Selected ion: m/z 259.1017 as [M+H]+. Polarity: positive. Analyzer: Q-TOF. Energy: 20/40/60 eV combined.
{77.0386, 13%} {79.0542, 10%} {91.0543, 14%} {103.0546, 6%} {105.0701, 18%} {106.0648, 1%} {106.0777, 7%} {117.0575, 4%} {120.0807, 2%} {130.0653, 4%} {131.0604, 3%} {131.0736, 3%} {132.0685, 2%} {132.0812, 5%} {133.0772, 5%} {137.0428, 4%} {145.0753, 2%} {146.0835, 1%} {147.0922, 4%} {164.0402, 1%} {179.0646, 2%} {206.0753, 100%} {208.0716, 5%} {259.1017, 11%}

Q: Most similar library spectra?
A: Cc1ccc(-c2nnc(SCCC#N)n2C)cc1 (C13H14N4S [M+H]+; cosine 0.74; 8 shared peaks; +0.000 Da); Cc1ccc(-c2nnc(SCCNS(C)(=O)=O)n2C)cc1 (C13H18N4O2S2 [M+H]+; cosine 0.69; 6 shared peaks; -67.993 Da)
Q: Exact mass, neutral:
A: 258.0939
Q: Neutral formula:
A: C13H14N4S
Q: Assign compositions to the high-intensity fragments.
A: 206.0753 C10H12N3S+; 105.0701 C8H9+; 91.0543 C7H7+
Q: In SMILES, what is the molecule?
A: Cc1ccc(C)c(-n2cnnc2SCCC#N)c1
Q: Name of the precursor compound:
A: 3-{[4-(2,5-dimethylphenyl)-4H-1,2,4-triazol-3-yl]sulfanyl}propanenitrile
